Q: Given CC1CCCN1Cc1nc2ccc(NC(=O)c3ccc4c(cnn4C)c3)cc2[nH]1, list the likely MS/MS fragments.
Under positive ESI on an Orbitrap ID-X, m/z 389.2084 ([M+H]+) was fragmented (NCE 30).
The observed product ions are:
strong (>30%): 98.096 159.055 304.120
medium (5-30%): 86.096
weak (<5%): 147.055
